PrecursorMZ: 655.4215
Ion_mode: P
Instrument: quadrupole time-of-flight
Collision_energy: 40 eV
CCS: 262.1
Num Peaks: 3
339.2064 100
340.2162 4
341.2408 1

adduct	[2M+Na]+
formula	C19H28N2O2
